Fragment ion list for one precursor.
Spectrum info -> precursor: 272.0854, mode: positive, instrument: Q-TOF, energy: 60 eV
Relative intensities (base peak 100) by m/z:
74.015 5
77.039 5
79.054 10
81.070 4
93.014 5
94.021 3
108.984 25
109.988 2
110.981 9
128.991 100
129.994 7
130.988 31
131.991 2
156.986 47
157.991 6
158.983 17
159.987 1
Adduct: [M+H]+
Formula: C13H15ClFNO2
Smiles: O=C(NCCC1CCCO1)c1cc(Cl)ccc1F
